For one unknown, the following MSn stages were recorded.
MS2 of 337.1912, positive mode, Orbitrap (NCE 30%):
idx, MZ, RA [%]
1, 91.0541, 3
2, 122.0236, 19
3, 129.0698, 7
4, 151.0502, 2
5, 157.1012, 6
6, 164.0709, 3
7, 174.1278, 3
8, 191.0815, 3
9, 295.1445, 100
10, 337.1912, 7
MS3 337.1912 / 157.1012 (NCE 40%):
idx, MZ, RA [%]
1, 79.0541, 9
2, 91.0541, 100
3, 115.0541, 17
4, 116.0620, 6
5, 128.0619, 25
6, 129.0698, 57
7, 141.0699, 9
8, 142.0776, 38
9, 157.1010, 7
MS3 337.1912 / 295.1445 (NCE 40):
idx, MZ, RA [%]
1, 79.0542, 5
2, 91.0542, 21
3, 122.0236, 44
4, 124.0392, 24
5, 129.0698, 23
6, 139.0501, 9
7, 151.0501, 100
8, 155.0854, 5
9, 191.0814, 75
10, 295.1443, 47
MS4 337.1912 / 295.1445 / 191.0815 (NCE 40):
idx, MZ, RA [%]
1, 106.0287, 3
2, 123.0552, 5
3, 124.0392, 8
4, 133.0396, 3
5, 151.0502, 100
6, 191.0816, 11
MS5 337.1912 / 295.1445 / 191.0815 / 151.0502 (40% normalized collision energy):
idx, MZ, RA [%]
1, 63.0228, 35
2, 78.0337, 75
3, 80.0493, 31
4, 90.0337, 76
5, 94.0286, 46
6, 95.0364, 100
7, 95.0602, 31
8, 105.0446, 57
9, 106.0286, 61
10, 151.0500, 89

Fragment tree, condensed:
C21H25N2O2+, minus C9H12N2O2 gives C12H13+
C21H25N2O2+, minus C3H6 gives C18H19N2O2+, minus C8H8 gives C10H11N2O2+, minus C3H4 gives C7H7N2O2+
Question: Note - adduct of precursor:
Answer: [M+H]+
Question: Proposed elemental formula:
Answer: C21H24N2O2
Question: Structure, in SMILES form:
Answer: CC(C)Oc1ccc(C(=O)N2CC3(CC(c4ccccc4)C3)C2)cn1
